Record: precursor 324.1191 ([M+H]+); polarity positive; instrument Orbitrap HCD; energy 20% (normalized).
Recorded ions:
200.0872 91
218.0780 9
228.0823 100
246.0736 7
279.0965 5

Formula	C20H15F2NO
Groups	amide; benzene ring; aryl fluoride
Smiles	NC(=O)C(c1ccccc1)(c1ccc(F)cc1)c1ccc(F)cc1
Name	Senicapoc
